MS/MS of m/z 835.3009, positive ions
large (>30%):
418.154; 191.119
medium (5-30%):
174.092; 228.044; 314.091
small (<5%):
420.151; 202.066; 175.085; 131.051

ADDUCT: [2M+H]+
FORMULA: C19H23N5O4S
FRAGMENTS: 418.154 C19H24N5O4S+; 191.119 C11H15N2O+; 174.092 C11H12NO+
RDBE: 11
GROUPS: lactam; sulfonamide; urea; benzene ring; pyridine
SMILES: CN(C)S(=O)(=O)c1ccc(NC(=O)N2CCNC(=O)CC2c2ccccc2)nc1
INSTRUMENT: Bruker timsTOF Pro 2
COLLISION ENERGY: 20/40/60 eV combined
CCS: 276.9
